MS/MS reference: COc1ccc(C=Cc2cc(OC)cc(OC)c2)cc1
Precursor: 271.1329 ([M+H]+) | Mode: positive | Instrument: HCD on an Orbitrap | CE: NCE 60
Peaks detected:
• 79.054[29] C6H7+
• 91.054[100] C7H7+
• 95.049[25] C6H7O+
• 103.054[34] C8H7+
• 105.070[35] C8H9+
• 115.054[25] C9H7+
• 121.065[77] C8H9O+
• 153.070[34]
• 165.070[52]
• 181.065[68]
• 182.073[30]
• 195.080[37] C14H11O+
• 197.096[33] C14H13O+
• 213.091[45] C14H13O2+
• 225.091[42] C15H13O2+
• 241.086[22] C15H13O3+
